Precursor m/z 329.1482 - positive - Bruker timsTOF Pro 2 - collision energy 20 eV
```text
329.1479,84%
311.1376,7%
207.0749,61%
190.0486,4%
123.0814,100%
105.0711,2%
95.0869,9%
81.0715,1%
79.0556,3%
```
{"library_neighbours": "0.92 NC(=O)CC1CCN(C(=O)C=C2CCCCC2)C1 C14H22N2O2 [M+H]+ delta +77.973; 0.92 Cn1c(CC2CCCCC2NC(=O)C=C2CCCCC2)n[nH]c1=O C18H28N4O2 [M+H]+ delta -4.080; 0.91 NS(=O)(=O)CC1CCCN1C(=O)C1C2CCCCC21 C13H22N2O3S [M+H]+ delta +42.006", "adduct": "[M+H]+", "formula": "C16H19F3N2O2", "smiles": "O=C(NCc1cccc(OCC(F)(F)F)n1)C1CC12CCCC2", "name": "N-{[6-(2,2,2-trifluoroethoxy)pyridin-2-yl]methyl}spiro[2.4]heptane-1-carboxamide"}
